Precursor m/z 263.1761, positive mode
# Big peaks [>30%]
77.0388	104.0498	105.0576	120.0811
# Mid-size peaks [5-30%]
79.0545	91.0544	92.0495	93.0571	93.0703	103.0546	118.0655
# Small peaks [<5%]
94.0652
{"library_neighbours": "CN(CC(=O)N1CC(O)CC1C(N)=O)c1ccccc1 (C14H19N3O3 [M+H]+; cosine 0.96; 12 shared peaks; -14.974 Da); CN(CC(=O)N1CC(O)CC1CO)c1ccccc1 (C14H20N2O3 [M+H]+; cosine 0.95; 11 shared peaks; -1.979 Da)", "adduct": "[M+H]+", "formula": "C15H22N2O2", "precursor_ion": "C15H23N2O2+", "fragments": "120.0811 C8H10N+, 105.0576 C7H7N+, 77.0388 C6H5+", "smiles": "c1cccc(N(C)CC(=O)NC2CCC(O)CC2)c1", "instrument": "Bruker timsTOF Pro 2", "collision_energy": "60 eV", "ccs": "169.2"}
